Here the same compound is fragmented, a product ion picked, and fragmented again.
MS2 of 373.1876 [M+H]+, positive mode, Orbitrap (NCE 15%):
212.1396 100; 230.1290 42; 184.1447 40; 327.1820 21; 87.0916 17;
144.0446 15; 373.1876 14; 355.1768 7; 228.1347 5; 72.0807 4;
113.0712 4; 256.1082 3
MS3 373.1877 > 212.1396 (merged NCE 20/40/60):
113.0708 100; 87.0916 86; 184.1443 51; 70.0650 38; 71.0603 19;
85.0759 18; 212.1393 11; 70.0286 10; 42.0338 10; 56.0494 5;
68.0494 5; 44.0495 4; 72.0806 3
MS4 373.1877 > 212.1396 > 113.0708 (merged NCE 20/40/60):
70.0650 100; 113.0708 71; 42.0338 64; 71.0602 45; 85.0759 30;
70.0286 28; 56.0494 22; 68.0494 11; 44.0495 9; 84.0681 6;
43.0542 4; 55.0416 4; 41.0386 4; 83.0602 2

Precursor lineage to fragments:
C19H25N4O4+ -(C9H7NO2)-> C10H18N3O2+ -(C5H9NO)-> C5H9N2O+
formula	C19H24N4O4
smiles	CC(C)C(NC(=O)N1CCN(C(=O)c2cc3ccccc3[nH]2)CC1)C(=O)O
